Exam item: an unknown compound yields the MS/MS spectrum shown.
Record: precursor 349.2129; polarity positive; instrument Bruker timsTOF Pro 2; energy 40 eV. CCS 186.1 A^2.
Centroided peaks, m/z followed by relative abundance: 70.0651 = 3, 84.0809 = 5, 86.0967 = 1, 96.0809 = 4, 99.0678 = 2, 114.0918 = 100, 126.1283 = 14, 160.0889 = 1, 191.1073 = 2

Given [M+H]+, one obtains M = 349.2129 - 1.0073 = 348.2056 Da.
31 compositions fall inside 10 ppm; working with C19H28N2O4 (+2.1 ppm; RDBE 7).
Assign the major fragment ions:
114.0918 C6H12NO+, loss of C13H17NO3
96.0809 C6H10N+, loss of C13H19NO4
84.0809 C5H10N+, loss of C14H19NO4
In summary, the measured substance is N1(CC(=O)N2CCCC2c2ccc(OC)c(OC)c2)CCOC(C)C1, of composition C19H28N2O4.
